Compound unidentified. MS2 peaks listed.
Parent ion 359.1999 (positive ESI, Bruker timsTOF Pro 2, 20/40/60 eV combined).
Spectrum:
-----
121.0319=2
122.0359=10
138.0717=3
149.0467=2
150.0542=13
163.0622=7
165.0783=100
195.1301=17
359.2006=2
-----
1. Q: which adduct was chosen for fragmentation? [M+H]+
2. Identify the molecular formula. C18H23FN6O
3. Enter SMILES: CN(C)c1ncc(NC(=O)N2CCN(c3ccccc3F)C(C)C2)cn1
